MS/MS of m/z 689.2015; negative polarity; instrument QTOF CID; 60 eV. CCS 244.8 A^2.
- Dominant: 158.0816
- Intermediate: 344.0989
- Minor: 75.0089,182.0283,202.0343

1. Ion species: [2M-H]-
2. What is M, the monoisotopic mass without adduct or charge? 345.1046
3. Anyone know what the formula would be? C15H20FNO5S
4. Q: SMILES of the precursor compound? Cc1ccc(CS(=O)(=O)N2CCC(OCC(=O)O)CC2)c(F)c1
